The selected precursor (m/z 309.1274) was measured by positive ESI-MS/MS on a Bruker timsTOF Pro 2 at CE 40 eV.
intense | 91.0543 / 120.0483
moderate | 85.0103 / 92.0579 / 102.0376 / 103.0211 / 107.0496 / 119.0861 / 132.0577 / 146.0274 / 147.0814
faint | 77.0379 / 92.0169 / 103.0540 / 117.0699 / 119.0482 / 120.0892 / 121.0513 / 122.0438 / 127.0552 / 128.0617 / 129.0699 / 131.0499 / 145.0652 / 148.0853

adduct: [M+H]+
formula: C15H20N2O3S
smiles: O(CC=C)c1ccccc1CNC(=O)NC1CCS(=O)C1
